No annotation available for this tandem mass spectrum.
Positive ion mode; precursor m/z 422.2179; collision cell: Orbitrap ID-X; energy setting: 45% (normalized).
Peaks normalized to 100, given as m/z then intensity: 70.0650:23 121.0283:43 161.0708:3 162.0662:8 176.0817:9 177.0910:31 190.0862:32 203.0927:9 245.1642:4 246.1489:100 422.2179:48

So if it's [M+H]+, the molecule itself is 422.2179 - 1.0073 = 421.2106 Da.
Exam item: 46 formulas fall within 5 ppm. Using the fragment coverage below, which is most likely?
C19H31F3N3O2P +0.1 ppm, 100%
C18H28ClN9O +0.2 ppm, 100%
C17H28N9O2P +0.6 ppm, 100%
C23H27N5O3 -1.8 ppm, 100%
Fragment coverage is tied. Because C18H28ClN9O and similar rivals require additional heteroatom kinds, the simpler C23H27N5O3 is chosen (-1.8 ppm; RDBE 13).
Identify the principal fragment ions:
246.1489 C15H20NO2+, loss of C8H8N4O
245.1642 C15H21N2O+, loss of C8H7N3O2
203.0927 C10H11N4O+, loss of C13H17NO2
190.0862 C11H12NO2+, loss of C12H16N4O
177.0910 C11H13O2+, loss of C12H15N5O
162.0662 C8H8N3O+, loss of C15H20N2O2
121.0283 C7H5O2+, loss of C16H23N5O
70.0650 C4H8N+, loss of C19H20N4O3
Verdict: 2-[4-(4-BUTOXYBENZOYL)PIPERAZIN-1-YL]-4-METHYL-3H,4H-PYRIDO[3,4-B]PYRAZIN-3-ONE, formula C23H27N5O3, SMILES CCCCOc1ccc(C(=O)N2CCN(c3nc4ccncc4n(C)c3=O)CC2)cc1.
